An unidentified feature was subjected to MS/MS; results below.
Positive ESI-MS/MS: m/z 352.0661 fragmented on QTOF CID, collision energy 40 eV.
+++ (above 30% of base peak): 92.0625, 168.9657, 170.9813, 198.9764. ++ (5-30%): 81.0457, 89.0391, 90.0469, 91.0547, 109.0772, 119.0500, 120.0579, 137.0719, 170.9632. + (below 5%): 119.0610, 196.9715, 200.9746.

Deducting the [M+H]+ adduct from the precursor gives 352.0661 - 1.0073 = 351.0588 Da.
The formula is C15H18BrN3O2 (+1.7 ppm, RDBE 8).
Consistent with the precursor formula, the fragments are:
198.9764 C8H8BrO+, loss of C7H11N3O
170.9813 C7H8Br+, loss of C8H11N3O2
168.9657 C7H6Br+, loss of C8H13N3O2
137.0719 C7H9N2O+, loss of C8H10BrNO
120.0579 C6H6N3+, loss of C9H13BrO2
109.0772 C6H9N2+, loss of C9H10BrNO2
92.0625 C7H8+, loss of C8H11BrN3O2
91.0547 C7H7+, loss of C8H12BrN3O2; benzyl/tropylium
90.0469 C7H6+, loss of C8H13BrN3O2
Cleaved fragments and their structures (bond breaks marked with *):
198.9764 *Cc1cccc(Br)c1OC
170.9813 *Cc1cccc(Br)c1*
168.9657 *Cc1cccc(Br)c1*
137.0719 *C1CCOC1c1ccn[nH]1
It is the C15H18BrN3O2 compound drawn as COc1c(Br)cccc1CNC1CCOC1c1ccn[nH]1.
